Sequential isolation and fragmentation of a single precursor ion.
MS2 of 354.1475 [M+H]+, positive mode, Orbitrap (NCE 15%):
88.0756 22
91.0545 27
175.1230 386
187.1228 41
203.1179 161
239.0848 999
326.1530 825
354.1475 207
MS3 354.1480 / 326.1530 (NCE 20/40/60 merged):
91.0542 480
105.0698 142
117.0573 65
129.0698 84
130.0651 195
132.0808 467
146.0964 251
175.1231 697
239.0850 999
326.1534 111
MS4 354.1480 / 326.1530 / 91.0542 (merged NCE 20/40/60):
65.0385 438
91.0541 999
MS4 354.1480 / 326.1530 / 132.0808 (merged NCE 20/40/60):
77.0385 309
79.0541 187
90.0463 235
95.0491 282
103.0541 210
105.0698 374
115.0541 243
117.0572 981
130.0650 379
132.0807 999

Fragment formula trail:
C16H24N3O4S+, minus CO gives C15H24N3O3S+, minus C8H17N3O3S gives C7H7+
C16H24N3O4S+, minus CO gives C15H24N3O3S+, minus C6H14N2O3S gives C9H10N+
Empirical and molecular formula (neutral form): C16H23N3O4S
Canonical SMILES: O=C1NCCCN(S(=O)(=O)N2CCOCC2)C1Cc1ccccc1
